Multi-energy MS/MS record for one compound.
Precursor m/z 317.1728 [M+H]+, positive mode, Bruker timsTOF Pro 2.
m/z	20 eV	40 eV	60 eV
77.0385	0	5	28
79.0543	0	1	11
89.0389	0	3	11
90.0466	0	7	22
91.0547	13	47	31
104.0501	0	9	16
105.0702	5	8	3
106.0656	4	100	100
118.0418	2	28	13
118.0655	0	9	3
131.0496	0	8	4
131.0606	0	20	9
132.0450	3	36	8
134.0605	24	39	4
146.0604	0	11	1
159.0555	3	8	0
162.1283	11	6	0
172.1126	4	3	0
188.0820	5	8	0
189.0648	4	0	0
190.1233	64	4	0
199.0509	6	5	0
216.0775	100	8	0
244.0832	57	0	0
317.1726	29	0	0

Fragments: 244.0832 C11H10N5O2+; 190.1233 C12H16NO+; 162.1283 C11H16N+; 146.0604 C9H8NO+; 134.0605 C8H8NO+; 132.0450 C8H6NO+; 131.0606 C8H7N2+; 106.0656 C7H8N+
Formula: C15H20N6O2
Smiles: O=C(Cn1cnnn1)NCc1ccc(C(=O)NC(C)CC)cc1
